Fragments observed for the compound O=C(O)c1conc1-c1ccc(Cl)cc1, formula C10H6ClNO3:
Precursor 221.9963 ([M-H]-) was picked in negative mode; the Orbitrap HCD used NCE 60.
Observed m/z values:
strong (>30%): 68.014 41.003
medium (5-30%): 50.003
